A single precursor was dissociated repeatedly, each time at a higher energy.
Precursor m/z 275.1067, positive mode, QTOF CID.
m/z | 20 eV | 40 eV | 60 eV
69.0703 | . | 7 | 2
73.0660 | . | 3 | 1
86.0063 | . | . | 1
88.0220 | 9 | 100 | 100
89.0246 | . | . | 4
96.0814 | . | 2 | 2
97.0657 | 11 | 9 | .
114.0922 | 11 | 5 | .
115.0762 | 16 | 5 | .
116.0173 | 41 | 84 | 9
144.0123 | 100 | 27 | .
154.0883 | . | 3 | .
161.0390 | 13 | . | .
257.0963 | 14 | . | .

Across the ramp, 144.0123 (C5H6NO2S+) is the base peak at the low end and 88.0220 (C3H6NS+) at the high end.
{"adduct": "[M+H]+", "fragments": "257.0963 C11H17N2O3S+; 161.0390 C5H9N2O2S+; 144.0123 C5H6NO2S+; 116.0173 C4H6NOS+; 115.0762 C6H11O2+; 114.0922 C6H12NO+; 97.0657 C6H9O+; 88.0220 C3H6NS+", "formula": "C11H18N2O4S", "smiles": "CC(C)(CCC(=O)O)NC(=O)CN1CSCC1=O"}
